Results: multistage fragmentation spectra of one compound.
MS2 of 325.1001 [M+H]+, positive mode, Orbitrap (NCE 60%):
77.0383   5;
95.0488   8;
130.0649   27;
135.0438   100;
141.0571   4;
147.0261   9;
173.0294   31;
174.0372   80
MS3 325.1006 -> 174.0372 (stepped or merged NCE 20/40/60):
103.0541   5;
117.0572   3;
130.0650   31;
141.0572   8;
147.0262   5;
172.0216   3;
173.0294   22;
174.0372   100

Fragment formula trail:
C18H17N2O2S+ -(C8H9NO2)-> C10H8NS+
Formula: C18H16N2O2S
Smiles: COc1ccccc1C(=O)NCc1cccnc1-c1cccs1
